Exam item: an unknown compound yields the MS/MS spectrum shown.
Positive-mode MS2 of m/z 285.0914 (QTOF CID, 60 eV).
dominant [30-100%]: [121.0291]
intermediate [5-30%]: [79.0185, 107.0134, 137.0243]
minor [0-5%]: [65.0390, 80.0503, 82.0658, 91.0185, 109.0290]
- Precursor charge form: [M+H]+
- Proposed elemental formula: C12H16N2O4S
- Give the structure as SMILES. NC1CCCN(S(=O)(=O)c2ccc3c(c2)OCO3)C1
- Name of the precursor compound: 1-(1,3-dioxaindane-5-sulfonyl)piperidin-3-amine
